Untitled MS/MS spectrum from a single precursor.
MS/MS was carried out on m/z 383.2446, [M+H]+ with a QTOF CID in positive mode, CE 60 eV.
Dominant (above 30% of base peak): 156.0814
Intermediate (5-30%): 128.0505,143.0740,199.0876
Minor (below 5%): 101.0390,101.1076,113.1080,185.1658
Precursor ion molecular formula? C22H31N4O2+
Neutral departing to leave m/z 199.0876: C10H20N2O
Neutral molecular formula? C22H30N4O2
Can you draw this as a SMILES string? CC1CN(C2CCOCC2)CCN1C(=O)NCCc1ccc2ccccc2n1
